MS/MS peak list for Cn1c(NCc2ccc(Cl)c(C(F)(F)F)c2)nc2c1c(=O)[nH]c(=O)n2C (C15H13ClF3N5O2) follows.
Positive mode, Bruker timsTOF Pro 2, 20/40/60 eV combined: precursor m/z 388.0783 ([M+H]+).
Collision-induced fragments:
       m/e  INTENSITY annotation
    82.053         25
   123.067         38    C5H7N4+
   124.075         44
   143.006         22
   152.070        130
   158.034         29
   193.003        235  C8H5ClF3+
   194.068         89  C7H8N5O2+
   195.076        421
   325.067         55
   388.079        999 C15H14ClF3N5O2+
